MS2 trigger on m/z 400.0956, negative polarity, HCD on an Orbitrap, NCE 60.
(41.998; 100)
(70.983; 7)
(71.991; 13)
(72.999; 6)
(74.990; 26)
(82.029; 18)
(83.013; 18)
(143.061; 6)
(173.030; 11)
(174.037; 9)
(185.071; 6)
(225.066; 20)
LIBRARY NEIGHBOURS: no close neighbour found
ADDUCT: [M-H]-
NEUTRAL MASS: 401.1045
FORMULA: C19H19N3O5S
FRAGMENTS: 225.066 C13H9N2O2-; 83.013 C4H3O2-; 82.029 C4H4NO-; 71.991 C2H2NS-; 41.998 CNO-
DIAGNOSTIC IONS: 41.998 = cyanate
CLASS: Amino acids, peptides, and analogues
NAME: oxacillin
SMILES: Cc1onc(-c2ccccc2)c1C(=O)NC1C(=O)N2C1SC(C)(C)C2C(=O)O
